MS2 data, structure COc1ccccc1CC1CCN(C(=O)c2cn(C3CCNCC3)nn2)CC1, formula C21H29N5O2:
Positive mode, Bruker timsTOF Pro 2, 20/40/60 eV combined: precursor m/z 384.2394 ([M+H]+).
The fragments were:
82.0657	20
84.0815	57
91.0549	9
96.0811	3
121.0654	19
147.0810	3
151.0872	18
153.1025	7
204.1391	35
206.1548	100
232.1341	3
247.1818	4
258.1490	4
273.1607	37
275.1757	3
301.1715	43
302.1692	6
356.2343	6
384.2410	58
Collision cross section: 201.4
